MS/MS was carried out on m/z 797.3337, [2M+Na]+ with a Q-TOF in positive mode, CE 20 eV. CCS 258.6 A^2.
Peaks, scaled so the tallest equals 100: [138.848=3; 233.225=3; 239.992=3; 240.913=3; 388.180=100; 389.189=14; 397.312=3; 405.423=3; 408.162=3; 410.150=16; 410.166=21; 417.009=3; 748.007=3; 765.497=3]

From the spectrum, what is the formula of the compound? C19H22FN5O3
